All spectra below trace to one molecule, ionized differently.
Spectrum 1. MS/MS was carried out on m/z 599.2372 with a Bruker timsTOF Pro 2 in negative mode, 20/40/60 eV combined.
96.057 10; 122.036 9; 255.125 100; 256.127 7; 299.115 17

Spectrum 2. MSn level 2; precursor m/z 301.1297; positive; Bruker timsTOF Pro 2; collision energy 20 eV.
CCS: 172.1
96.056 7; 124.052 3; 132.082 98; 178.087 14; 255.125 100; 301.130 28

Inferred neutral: 300.1222 from 599.2372 as [2M-H]-, 300.1224 from 301.1297 as [M+H]+
formula	C15H16N4O3
fragments	from the [M+H]+ precursor, 255.125 C14H15N4O+; 178.087 C10H12NO2+; 132.082 C9H10N+; 96.056 C4H6N3+
smiles	Cc1n[nH]c(CC(=O)N2CCc3ccccc3C2C(=O)O)n1
name	2-[2-(3-methyl-1H-1,2,4-triazol-5-yl)acetyl]-1,2,3,4-tetrahydroisoquinoline-1-carboxylic acid
